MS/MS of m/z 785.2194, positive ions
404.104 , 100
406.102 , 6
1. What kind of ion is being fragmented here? [2M+Na]+
2. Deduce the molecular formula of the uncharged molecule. C20H19N3O3S
3. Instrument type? Bruker timsTOF Pro 2
4. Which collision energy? 20 eV
5. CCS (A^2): 267.5
